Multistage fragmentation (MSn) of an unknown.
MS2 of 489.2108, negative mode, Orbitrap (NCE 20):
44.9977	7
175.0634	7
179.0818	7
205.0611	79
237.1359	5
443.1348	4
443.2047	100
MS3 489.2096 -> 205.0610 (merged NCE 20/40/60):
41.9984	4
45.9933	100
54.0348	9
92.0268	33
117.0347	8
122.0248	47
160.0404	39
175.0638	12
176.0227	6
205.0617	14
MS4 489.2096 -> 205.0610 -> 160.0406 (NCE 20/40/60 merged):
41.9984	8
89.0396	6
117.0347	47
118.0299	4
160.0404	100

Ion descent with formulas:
C22H29N6O7- -(C12H20N4O4)-> C10H9N2O3- -(CH3NO)-> C9H6NO2-
1. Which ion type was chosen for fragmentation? [M+HCOO]-
2. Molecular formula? C21H28N6O5
3. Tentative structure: CCC(NC(=O)Nc1cnn(CC(=O)N2CC(C)OC(C)C2)c1)c1cccc([N+](=O)[O-])c1
